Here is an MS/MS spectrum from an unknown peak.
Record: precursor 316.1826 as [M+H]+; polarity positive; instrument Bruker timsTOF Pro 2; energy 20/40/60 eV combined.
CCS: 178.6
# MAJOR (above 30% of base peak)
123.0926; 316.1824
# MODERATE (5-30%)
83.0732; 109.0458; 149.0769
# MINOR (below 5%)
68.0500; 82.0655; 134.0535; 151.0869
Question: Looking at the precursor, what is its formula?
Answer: C18H23FN3O+
Question: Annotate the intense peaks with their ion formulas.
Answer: 149.0769 C10H10F+; 109.0458 C7H6F+; 83.0732 C5H9N+; 82.0655 C5H8N+; 68.0500 C4H6N+
Question: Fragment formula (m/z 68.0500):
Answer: C4H6N+
Question: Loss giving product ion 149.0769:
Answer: C8H13N3O
Question: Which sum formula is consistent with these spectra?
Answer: C18H22FN3O
Question: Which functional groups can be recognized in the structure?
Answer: amide, benzene ring, pyrrolidine, pyrazole, aryl fluoride
Question: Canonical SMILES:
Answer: Cc1n[nH]c(C)c1C(C)C(=O)N1CCCC1c1ccc(F)cc1
Question: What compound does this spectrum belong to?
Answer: 2-(3,5-dimethyl-1H-pyrazol-4-yl)-1-[2-(4-fluorophenyl)pyrrolidin-1-yl]propan-1-one
